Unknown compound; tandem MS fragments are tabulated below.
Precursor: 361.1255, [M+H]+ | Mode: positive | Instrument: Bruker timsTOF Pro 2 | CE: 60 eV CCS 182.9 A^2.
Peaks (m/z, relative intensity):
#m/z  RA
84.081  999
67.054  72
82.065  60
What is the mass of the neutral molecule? 360.1177. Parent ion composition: C15H25N2O4S2+. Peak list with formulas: 84.081 C5H10N+, 82.065 C5H8N+, 67.054 C5H7+. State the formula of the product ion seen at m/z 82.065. C5H8N+. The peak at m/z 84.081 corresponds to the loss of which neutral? C10H15NO4S2. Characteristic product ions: 84.081 = tetrahydropyridinium (piperidine type). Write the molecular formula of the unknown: C15H24N2O4S2. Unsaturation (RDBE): 5. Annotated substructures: ester; methoxy; tertiary amine; sulfonamide; piperidine; thiophene. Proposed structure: COC(=O)c1ccc(S(=O)(=O)NC2CCN(C(C)(C)C)CC2)s1.
